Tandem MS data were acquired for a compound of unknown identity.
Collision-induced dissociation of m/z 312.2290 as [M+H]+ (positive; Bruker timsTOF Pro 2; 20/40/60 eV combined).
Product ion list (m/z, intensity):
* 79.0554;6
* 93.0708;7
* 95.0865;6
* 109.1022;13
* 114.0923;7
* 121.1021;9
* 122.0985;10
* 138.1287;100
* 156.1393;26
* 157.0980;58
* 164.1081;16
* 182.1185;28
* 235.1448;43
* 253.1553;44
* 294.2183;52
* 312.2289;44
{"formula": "C16H29N3O3", "smiles": "CCCNC(=O)CCNC(=O)N1CCC2(O)CCCCC2C1"}
